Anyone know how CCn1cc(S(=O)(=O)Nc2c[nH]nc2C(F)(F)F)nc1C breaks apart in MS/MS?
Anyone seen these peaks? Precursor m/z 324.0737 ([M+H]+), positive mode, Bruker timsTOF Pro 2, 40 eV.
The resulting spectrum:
m/z = 109.0763,173.0383,129.0485,81.0453,151.0353,115.0326,188.0572,217.0956,191.0481,68.0499,82.0655,186.0844,189.0628,157.0427,158.0517,97.0768,160.0613,74.0065,80.0372,125.0719
INTENSITY = 1.00,0.75,0.12,0.10,0.09,0.08,0.07,0.07,0.05,0.05,0.05,0.04,0.04,0.03,0.03,0.03,0.03,0.03,0.02,0.02
annotation = C6H9N2+,C6H9N2O2S+,C5H9N2S+,-,-,C4H7N2S+,-,-,-,-,-,-,-,C6H9N2OS+,-,C5H9N2+,-,-,C4H4N2+,-
